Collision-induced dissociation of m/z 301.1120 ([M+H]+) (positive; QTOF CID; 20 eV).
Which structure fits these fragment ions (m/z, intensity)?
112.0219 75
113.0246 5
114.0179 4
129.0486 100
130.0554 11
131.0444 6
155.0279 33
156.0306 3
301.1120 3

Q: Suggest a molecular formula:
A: C15H16N4OS
Q: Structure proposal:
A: n1c(C)csc1CNC(=O)NC(C)c1ccc(C#N)cc1
